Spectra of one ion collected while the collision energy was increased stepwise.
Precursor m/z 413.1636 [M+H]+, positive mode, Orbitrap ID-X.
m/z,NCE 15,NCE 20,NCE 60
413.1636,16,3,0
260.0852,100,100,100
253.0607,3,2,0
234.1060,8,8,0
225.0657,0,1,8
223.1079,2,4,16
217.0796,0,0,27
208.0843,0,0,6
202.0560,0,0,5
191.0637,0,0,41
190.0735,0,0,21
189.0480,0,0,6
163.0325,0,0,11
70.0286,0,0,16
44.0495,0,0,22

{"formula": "C21H24N4O3S", "smiles": "COc1cccc(NC(=O)NCCn2nc(-c3ccsc3)cc2C2CC2)c1OC"}
